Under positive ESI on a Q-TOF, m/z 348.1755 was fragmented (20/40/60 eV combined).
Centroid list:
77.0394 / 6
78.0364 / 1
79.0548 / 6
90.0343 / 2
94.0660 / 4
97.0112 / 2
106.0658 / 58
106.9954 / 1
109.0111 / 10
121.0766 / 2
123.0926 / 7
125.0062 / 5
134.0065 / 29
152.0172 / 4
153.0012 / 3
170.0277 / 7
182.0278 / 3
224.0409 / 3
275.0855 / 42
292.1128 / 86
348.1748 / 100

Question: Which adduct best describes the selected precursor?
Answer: [M+H]+
Question: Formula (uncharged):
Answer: C18H25N3O2S
Question: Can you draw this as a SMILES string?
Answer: Cc1cccnc1CNCc1ccccc1S(=O)(=O)NC(C)(C)C
Question: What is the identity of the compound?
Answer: N-tert-butyl-2-({[(3-methylpyridin-2-yl)methyl]amino}methyl)benzene-1-sulfonamide
